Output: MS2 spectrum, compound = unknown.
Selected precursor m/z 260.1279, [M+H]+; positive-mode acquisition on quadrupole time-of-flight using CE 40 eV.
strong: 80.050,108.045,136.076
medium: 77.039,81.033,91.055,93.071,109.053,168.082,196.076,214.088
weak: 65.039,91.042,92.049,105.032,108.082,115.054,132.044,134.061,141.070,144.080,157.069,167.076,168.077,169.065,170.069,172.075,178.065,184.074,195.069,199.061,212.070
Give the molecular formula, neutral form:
C15H17NO3
Candidate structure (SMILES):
CCOc1cccc(COc2ccccc2CO)n1
Give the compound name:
{2-[(6-ethoxypyridin-2-yl)methoxy]phenyl}methanol
